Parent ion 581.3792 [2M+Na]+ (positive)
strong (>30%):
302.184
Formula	C15H25N3O2
Instrument	Bruker timsTOF Pro 2
Collision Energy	20 eV
Ccs	249.4
